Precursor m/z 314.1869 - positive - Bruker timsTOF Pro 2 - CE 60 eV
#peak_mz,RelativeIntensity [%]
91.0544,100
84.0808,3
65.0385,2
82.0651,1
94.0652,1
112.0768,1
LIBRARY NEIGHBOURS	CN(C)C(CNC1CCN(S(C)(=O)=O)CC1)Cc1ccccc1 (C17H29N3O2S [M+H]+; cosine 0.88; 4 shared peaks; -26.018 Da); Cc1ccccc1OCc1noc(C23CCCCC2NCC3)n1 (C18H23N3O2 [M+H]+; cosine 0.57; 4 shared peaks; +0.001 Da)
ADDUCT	[M+H]+
FORMULA	C18H23N3O2
SMILES	CCC(C(=O)N1CCC(c2nc(C)no2)CC1)c1ccccc1
